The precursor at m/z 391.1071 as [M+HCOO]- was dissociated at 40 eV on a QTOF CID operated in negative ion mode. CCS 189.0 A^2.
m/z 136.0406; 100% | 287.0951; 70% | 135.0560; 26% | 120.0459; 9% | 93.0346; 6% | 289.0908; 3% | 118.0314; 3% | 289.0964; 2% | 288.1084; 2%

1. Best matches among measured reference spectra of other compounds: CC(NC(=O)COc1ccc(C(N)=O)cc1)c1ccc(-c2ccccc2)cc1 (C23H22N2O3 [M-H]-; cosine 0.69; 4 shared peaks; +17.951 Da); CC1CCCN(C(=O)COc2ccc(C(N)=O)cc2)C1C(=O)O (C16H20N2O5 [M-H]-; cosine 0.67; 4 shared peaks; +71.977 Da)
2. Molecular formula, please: C18H19ClN2O3
3. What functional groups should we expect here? amide; benzene ring; aryl chloride
4. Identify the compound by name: 4-({[3-(4-chlorophenyl)propyl]carbamoyl}methoxy)benzamide
5. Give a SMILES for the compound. NC(=O)c1ccc(OCC(=O)NCCCc2ccc(Cl)cc2)cc1
